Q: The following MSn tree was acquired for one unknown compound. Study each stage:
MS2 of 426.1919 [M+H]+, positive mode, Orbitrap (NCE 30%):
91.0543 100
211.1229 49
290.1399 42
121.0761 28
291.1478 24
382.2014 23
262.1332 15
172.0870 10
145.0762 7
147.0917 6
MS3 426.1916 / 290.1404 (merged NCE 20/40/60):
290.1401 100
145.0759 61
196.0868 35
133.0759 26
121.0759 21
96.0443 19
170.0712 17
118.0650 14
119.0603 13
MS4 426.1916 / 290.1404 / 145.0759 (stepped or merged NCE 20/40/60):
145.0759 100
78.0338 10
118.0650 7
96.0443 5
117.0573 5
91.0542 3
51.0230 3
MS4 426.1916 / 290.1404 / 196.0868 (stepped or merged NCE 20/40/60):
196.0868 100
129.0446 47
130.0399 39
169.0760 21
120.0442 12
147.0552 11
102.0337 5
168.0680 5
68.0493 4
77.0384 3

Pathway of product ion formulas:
C25H24N5O2+, minus C8H8O2 gives C17H16N5+, minus C8H7N3 gives C9H9N2+
C25H24N5O2+, minus C8H8O2 gives C17H16N5+, minus C5H6N2 gives C12H10N3+
Question: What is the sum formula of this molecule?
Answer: C25H23N5O2
Question: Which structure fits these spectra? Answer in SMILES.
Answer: O=C(OCc1ccccc1)c1nc2ccccc2nc1N1CCN(c2ccccn2)CC1
Question: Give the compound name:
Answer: BENZYL 3-[4-(PYRIDIN-2-YL)PIPERAZIN-1-YL]QUINOXALINE-2-CARBOXYLATE
